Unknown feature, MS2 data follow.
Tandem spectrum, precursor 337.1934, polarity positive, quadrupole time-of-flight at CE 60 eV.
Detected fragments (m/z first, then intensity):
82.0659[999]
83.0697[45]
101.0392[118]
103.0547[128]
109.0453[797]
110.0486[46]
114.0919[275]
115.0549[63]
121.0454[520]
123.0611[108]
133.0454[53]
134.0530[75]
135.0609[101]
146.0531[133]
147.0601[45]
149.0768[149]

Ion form [M+H]+; neutral M computed as 337.1934 - 1.0073 = 336.1861.
Against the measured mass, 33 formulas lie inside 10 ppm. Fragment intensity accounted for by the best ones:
C18H25FN2O3 +3.6 ppm, 69%
C16H22F2N6 -3.8 ppm, 61%
C13H23F3N6O -7.2 ppm, 38%
C23H25FO -8.4 ppm, 61%
Note: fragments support C18H25FN2O3 best. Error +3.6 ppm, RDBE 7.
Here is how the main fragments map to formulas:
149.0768 C10H10F+, loss of C8H16N2O3
121.0454 C8H6F+, loss of C10H20N2O3
114.0919 C6H12NO+, loss of C12H14FNO2
109.0453 C7H6F+, loss of C11H20N2O3; fluorobenzyl
82.0659 C5H8N+, loss of C13H18FNO3
Verdict: COC1CC(C(=O)NC2(c3ccc(F)cc3)CCOCC2)N(C)C1 (formula C18H25FN2O3).
